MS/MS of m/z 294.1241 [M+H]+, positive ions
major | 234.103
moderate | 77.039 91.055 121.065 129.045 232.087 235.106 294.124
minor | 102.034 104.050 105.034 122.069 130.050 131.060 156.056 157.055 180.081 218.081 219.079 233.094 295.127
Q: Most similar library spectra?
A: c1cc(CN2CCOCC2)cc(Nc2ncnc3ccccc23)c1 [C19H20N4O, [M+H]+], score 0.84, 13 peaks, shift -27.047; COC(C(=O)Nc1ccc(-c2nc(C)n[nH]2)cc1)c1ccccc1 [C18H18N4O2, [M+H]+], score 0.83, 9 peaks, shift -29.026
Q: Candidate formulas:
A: C9H17ClFN7O (+0.4 ppm), C17H15N3O2 (+1.4 ppm), C13H21ClFNO3 (-8.8 ppm); 27 CHNOPSFCl formulas within 10 ppm
Q: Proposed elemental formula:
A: C17H15N3O2
Q: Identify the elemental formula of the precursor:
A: C17H16N3O2+
Q: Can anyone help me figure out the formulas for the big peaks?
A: 234.103 C15H12N3+, 232.087 C15H10N3+, 129.045 C8H5N2+, 121.065 C8H9O+, 77.039 C6H5+
Q: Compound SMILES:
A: COC(C(=O)Nc1ccc2nccnc2c1)c1ccccc1
Q: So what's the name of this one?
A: 2-methoxy-2-phenyl-N-(quinoxalin-6-yl)acetamide
Q: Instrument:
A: Bruker timsTOF Pro 2
Q: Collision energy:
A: 20/40/60 eV combined
Q: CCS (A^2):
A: 175.2
